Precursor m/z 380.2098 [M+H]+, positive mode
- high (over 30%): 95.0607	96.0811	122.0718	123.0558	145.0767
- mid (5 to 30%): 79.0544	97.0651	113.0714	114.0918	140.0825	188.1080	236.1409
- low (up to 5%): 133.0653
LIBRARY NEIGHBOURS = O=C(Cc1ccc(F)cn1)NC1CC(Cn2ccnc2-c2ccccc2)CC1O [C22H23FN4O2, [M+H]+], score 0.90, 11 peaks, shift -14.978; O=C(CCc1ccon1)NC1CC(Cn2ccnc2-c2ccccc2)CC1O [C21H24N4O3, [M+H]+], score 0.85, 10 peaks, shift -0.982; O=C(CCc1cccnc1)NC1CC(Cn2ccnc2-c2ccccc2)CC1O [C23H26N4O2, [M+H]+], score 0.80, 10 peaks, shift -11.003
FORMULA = C21H25N5O2
SMILES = Cc1cc(CC(=O)NC2CC(Cn3ccnc3-c3ccccc3)CC2O)n[nH]1
INSTRUMENT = Orbitrap ID-X
COLLISION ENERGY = NCE 45
